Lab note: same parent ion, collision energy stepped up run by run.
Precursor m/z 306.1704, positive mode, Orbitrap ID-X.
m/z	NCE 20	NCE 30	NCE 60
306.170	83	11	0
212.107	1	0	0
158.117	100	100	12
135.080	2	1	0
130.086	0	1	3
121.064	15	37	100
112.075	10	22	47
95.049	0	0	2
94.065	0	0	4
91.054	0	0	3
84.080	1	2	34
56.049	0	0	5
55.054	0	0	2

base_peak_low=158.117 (C8H16NO2+); base_peak_high=121.064 (C8H9O+)
1. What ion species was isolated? [M+H]+
2. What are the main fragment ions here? 158.117 C8H16NO2+; 121.064 C8H9O+; 112.075 C6H10NO+; 84.080 C5H10N+
3. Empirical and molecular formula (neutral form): C17H23NO4
4. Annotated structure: C1CC(C(=O)OCC)CCN1C(=O)Cc1ccc(OC)cc1
